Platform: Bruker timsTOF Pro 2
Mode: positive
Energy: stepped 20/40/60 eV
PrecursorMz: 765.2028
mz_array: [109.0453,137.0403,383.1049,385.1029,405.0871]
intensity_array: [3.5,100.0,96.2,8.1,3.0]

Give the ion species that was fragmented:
[2M+H]+
Neutral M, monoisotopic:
382.0974
Identify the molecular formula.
C15H18F4N2O3S
Fragment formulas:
109.0453 C7H6F+
Motif-indicating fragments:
109.0453 = fluorobenzyl
Substructure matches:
amide, sulfonamide, benzene ring, pyrrolidine, trifluoromethyl, aryl fluoride
Structure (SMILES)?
O=S(=O)(C1CN(C(=O)c2cccc(F)c2C)CC1C(F)(F)F)N(C)C
